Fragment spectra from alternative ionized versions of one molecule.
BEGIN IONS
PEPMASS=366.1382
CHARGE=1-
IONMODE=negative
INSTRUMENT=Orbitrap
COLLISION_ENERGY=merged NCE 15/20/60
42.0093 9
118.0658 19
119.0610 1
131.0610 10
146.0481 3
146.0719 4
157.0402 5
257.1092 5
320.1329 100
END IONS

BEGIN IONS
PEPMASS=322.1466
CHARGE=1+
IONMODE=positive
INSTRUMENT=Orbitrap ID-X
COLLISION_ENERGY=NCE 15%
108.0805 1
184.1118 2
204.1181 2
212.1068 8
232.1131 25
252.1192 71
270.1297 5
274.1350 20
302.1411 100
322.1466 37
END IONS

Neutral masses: 321.1400 from 366.1382 as [M+HCOO]-, 321.1393 from 322.1466 as [M+H]+.
formula	C15H17F2N5O
fragments	from the [M+HCOO]- precursor, 320.1329 C15H16F2N5O-; 118.0658 C8H8N-
smiles	O=C(Nc1cccc(Cc2nn[nH]n2)c1)C1CCCC(F)(F)C1
